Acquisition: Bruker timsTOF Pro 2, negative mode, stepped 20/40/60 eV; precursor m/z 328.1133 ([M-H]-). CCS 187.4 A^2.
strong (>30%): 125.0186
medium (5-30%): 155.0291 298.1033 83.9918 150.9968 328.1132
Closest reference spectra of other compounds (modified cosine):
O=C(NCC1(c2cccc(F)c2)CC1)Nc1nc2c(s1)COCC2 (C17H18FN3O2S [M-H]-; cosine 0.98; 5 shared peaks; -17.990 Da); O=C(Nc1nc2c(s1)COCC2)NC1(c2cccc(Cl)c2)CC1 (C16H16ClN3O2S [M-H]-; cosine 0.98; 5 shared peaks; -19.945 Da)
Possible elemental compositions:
C12H22F2NO5P (+0.6 ppm), C17H19N3O2S (+2.4 ppm), C8H18F2N7O3P (+8.8 ppm); 55 CHNOPSFCl formulas within 10 ppm
Formula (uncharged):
C17H19N3O2S
What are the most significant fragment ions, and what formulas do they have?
298.1033 C16H16N3OS-, 155.0291 C6H7N2OS-, 150.9968 C6H3N2OS-, 125.0186 C5H5N2S-, 83.9918 C3H2NS-
Sum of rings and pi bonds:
10
Which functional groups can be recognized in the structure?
urea; benzene ring; thiazole
Give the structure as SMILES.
O=C(Nc1nc2c(s1)COCC2)NC(c1ccccc1)C1CC1
